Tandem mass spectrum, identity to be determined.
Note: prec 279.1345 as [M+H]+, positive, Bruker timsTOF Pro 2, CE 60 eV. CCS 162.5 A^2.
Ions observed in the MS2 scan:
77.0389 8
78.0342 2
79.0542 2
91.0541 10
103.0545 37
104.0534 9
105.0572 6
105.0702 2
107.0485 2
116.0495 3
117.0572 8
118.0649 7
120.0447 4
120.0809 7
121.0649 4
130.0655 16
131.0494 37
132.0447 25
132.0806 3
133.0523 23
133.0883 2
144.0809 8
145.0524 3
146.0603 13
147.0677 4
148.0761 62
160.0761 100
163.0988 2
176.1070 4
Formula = C14H18N2O4
Smiles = COc1cccc2c1N(CC(=O)NCC(=O)O)CCC2
